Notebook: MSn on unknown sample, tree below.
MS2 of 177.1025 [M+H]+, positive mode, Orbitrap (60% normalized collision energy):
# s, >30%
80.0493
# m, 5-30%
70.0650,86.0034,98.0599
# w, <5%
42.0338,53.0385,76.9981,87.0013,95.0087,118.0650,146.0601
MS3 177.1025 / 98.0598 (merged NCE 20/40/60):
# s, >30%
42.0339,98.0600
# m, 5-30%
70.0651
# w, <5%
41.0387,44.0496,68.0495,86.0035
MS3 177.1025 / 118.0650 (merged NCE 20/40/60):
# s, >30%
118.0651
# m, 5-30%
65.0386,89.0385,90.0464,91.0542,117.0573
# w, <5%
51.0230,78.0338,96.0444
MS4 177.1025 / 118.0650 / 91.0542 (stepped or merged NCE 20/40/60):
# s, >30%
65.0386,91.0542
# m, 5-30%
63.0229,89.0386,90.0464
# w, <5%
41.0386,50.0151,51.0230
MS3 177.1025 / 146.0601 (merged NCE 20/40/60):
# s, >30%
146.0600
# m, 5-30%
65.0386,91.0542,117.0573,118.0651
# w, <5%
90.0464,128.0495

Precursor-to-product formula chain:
C10H13N2O+, minus C5H5N gives C5H8NO+
C10H13N2O+, minus C2H5NO gives C8H8N+, minus CHN gives C7H7+
C10H13N2O+, minus CH5N gives C9H8NO+
1. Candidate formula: C10H12N2O
2. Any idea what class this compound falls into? Organoheterocyclic compounds > Pyridines and derivatives > Pyrrolidinylpyridines
3. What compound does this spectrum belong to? cotinine
4. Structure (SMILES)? CN1C(=O)CCC1c1cccnc1
5. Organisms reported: Nicotiana tabacum, Nicotiana alata
